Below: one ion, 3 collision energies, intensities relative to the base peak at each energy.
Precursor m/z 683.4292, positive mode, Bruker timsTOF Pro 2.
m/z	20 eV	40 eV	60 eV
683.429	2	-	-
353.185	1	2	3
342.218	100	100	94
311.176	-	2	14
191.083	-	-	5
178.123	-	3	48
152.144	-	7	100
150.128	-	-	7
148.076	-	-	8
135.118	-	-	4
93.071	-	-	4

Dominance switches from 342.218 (C20H28N3O2+) to 152.144 (C10H18N+) across the collision energy range.
- Note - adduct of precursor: [2M+H]+
- Interpreted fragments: 342.218 C20H28N3O2+; 311.176 C19H23N2O2+; 178.123 C11H16NO+; 152.144 C10H18N+
- Top-ranked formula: C20H27N3O2
- Translate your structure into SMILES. C12(CC=CCC1)CCCN(C(=O)NCc1ccc(C(=O)NC)cc1)C2
